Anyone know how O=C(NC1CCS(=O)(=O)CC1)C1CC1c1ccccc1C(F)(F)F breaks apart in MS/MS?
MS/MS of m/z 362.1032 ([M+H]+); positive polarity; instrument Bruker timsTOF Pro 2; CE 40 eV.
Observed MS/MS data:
peakList = [
    (127.0548,5),
    (133.0319,4,"C5H9O2S+"),
    (144.0578,31),
    (145.0456,6),
    (147.0610,4,"C10H8F+"),
    (165.0517,21),
    (173.0413,10),
    (185.0580,11,"C10H8F3+"),
    (193.0465,100),
    (195.0426,26,"C11H6F3+"),
    (213.0531,33,"C11H8F3O+"),
    (223.0487,8)
]
CCS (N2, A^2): 175.1
